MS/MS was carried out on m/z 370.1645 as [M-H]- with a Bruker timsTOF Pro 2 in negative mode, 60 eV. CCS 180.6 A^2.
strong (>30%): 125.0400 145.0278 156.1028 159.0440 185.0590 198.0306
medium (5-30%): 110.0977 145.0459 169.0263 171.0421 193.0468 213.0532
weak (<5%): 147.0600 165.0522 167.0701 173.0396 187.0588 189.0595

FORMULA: C19H24F3NO3
SMILES: CC(Cc1cccc(C(F)(F)F)c1)C(=O)N1CCCC(CCC(=O)O)C1
NAME: 3-(1-{2-methyl-3-[3-(trifluoromethyl)phenyl]propanoyl}piperidin-3-yl)propanoic acid
